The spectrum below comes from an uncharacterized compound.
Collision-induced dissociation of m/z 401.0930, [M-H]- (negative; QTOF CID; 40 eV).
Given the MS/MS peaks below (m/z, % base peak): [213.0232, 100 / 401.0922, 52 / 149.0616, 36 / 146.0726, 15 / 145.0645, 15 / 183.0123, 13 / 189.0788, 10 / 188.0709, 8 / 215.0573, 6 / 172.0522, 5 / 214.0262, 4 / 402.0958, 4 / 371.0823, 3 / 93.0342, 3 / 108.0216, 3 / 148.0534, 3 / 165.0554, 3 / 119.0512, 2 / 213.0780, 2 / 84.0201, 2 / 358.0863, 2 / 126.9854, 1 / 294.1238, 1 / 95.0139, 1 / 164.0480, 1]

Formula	C18H18N4O5S
Smiles	Cc1c(NS(=O)(=O)c2ccc3c(c2)OCCCO3)cccc1-n1cn[nH]c1=O
